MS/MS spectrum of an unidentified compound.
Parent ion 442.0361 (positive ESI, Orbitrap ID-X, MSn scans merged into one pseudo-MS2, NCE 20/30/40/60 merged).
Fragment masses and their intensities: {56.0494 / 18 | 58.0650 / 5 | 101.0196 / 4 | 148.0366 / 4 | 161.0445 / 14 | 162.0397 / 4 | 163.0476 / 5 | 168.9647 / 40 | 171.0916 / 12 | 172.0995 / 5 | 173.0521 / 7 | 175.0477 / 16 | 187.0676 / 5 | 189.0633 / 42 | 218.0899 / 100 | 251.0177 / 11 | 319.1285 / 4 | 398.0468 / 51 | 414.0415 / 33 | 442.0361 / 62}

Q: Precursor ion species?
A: [M+H]+
Q: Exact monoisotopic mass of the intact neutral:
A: 441.0300
Q: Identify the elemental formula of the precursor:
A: C18H16BrF3N3O2+
Q: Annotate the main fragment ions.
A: 414.0415 C17H16BrF3N3O+; 398.0468 C17H16BrF3N3+; 218.0899 C9H11F3N3+; 189.0633 C8H8F3N2+; 168.9647 C7H6Br+
Q: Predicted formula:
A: C18H15BrF3N3O2
Q: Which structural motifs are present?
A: amide, lactam, benzene ring, pyridine, piperazine, trifluoromethyl, aryl bromide
Q: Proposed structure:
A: O=C(Cc1ccccc1Br)N1CCN(c2ccnc(C(F)(F)F)c2)C(=O)C1
